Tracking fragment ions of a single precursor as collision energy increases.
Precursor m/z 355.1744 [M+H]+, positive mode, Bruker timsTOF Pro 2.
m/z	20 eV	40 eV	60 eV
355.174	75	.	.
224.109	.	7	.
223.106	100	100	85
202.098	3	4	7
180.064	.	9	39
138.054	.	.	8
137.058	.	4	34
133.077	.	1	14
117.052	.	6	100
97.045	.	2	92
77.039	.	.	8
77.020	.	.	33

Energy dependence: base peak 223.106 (C9H14F3N2O+) at low CE -> 117.052 (C6H7F2+) at high CE.
{"formula": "C17H21F3N4O", "smiles": "Cc1nc2ccccc2n1CCNC(=O)N1CCCC(C(F)(F)F)C1"}
